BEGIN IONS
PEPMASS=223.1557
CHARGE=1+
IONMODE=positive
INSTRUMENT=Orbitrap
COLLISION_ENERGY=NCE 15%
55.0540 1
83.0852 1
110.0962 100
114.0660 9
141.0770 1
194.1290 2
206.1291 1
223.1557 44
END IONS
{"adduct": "[M+H]+", "candidate_formulas": "C11H18N4O (+1.6 ppm), C8H19FN4O2 (-3.5 ppm)", "formula": "C11H18N4O", "fragments": "114.0660 C4H8N3O+, 110.0962 C7H12N+", "smiles": "CCn1c(C2NCCC2C2CC2)n[nH]c1=O"}
